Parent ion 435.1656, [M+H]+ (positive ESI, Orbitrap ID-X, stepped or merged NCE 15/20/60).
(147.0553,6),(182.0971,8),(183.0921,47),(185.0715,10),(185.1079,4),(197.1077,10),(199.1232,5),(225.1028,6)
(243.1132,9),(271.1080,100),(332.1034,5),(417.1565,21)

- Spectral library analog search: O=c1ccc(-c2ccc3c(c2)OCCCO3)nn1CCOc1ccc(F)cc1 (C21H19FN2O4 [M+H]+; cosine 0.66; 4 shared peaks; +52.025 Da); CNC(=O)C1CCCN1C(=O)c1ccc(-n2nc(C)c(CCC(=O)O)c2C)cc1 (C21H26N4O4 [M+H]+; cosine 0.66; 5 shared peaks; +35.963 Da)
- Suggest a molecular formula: C23H22N4O5
- formula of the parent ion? C23H23N4O5+
- What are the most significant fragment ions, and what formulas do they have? 417.1565 C23H21N4O4+, 271.1080 C15H15N2O3+, 197.1077 C13H13N2+, 185.0715 C11H9N2O+, 183.0921 C12H11N2+
- Class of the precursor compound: Organoheterocyclic compounds > Diazanaphthalenes > Benzodiazines
- Substructures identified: carboxylic acid, lactam, alcohol, secondary amine, benzene ring, pyrimidine
- Elucidated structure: c12ccccc1N1C(=O)C(C)(C)NC1C2(O)CC(C(=O)O)n1cnc2ccccc2c1=O
- Which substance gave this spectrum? Tryptoquivaline Q
